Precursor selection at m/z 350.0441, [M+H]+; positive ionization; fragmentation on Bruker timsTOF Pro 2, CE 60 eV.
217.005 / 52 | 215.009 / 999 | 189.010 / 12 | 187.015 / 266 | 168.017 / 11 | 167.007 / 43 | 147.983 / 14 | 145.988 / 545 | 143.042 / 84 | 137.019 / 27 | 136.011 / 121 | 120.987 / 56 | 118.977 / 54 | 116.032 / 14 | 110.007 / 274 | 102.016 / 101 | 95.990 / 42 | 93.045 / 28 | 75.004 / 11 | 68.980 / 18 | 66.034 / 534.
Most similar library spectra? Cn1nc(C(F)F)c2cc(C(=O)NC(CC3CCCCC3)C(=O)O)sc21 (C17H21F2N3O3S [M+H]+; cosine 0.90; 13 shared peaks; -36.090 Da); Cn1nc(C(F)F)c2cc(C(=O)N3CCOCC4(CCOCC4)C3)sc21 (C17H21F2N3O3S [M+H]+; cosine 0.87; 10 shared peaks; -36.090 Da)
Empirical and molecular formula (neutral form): C12H13F2N3O3S2
2D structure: Cn1nc(C(F)F)c2cc(C(=O)NC3CCS(=O)(=O)C3)sc21
